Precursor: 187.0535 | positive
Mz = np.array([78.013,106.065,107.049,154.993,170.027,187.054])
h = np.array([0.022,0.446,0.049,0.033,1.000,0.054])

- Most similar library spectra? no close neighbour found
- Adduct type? [M+H]+
- Formula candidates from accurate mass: C7H10N2O2S (-0.4 ppm), C6H12ClFO3 (+1.7 ppm), C7H7F5 (-3.1 ppm), C15H6 (-3.9 ppm); 6 CHNOPSFCl formulas within 5 ppm
- Formula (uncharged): C7H10N2O2S
- Which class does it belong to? Benzenoids > Benzene and substituted derivatives > Benzenesulfonamides
- Identify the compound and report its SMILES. C(N)c1ccc(S(N)(=O)=O)cc1
- Give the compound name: mafenide
- Which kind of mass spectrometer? Orbitrap ID-X
- CE: 15% (normalized)
